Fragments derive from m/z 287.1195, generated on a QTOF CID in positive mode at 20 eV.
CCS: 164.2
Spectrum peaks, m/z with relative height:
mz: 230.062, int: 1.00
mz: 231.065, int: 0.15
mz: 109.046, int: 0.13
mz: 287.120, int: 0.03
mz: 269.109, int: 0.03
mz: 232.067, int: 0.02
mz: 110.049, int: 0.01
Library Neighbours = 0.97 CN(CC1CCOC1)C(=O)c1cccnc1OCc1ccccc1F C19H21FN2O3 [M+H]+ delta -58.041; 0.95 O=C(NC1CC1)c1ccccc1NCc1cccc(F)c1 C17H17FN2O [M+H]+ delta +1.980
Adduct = [M+H]+
Neutral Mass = 286.1118
Formula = C16H15FN2O2
Fragments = 230.062 C13H9FNO2+, 109.046 C7H6F+
Diagnostic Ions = 109.046 = fluorobenzyl
Groups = amide, benzene ring, pyridine, aryl fluoride
Smiles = O=C(NC1CC1)c1cccnc1OCc1ccccc1F
Name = N-cyclopropyl-2-[(2-fluorophenyl)methoxy]pyridine-3-carboxamide
